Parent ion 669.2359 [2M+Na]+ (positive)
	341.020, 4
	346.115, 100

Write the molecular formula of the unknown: C16H16F3N3O
MS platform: Bruker timsTOF Pro 2
CE: 40 eV
CCS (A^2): 234.1
